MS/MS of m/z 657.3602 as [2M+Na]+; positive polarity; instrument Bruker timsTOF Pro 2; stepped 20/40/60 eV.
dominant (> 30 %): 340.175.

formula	C16H23N5O2
fragments	340.175 C16H23N5NaO2+
